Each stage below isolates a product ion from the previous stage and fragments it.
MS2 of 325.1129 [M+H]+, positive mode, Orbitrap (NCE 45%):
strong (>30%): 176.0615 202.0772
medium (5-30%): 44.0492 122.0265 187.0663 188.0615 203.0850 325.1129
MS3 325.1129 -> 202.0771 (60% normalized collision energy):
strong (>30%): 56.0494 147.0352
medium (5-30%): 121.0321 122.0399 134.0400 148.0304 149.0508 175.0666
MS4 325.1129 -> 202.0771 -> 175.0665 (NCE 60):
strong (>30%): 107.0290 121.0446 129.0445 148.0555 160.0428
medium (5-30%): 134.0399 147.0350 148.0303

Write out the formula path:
C14H18FN4O2S+ -(C3H9NO2S)-> C11H9FN3+ -(CHN)-> C10H8FN2+
Which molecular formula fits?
C14H17FN4O2S
What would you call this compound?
N-{[1-(7-fluoroquinazolin-4-yl)azetidin-3-yl]methyl}-N-methylmethanesulfonamide
Output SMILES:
CN(CC1CN(c2ncnc3cc(F)ccc23)C1)S(C)(=O)=O
